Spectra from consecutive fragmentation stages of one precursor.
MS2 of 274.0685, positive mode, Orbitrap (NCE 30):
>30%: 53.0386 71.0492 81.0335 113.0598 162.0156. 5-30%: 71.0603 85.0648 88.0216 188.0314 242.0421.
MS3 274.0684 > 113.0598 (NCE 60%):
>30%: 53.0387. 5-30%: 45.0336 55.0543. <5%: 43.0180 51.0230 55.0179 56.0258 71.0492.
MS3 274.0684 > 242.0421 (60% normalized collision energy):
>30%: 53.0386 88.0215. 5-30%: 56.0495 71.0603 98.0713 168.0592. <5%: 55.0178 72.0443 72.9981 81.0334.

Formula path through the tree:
C10H16N3O2S2+ -(C4H7N3S2)-> C6H9O2+
C10H16N3O2S2+ -(CH4O)-> C9H12N3OS2+
1. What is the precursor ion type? [M+H]+
2. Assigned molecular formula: C10H15N3O2S2
3. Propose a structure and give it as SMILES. COC(=O)C(Sc1nnc(N(C)C)s1)C1CC1
